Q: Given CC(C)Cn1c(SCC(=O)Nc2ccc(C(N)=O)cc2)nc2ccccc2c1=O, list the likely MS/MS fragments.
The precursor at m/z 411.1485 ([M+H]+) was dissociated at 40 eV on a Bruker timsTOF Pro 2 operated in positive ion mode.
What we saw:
120.045 <5>(C7H6NO+)  132.045 <45>(C8H6NO+)  137.072 <2>(C7H9N2O+)  191.028 <28>(C9H7N2OS+)  219.023 <100>
221.020 <8>  275.086 <5>(C14H15N2O2S+)
Collision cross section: 206.1
